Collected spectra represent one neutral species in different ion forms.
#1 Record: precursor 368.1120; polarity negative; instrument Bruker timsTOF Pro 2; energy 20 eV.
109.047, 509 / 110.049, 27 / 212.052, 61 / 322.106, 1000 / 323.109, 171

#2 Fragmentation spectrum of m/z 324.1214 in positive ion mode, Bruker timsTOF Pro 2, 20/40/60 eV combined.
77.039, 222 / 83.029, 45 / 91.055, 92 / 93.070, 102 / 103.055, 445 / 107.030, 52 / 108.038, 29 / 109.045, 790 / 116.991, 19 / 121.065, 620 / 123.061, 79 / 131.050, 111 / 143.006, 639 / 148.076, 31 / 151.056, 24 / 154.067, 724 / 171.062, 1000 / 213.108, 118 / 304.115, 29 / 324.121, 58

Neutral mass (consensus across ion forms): 323.1138 from 368.1120 as [M+HCOO]-, 323.1141 from 324.1214 as [M+H]+
FORMULA	C17H16F3NO2
FRAGMENTS	from the [M+H]+ precursor, 131.050 C9H7O+, 121.065 C8H9O+, 109.045 C7H6F+, 103.055 C8H7+, 77.039 C6H5+
SMILES	CC(NC(=O)Cc1cccc(F)c1)c1cccc(OC(F)F)c1
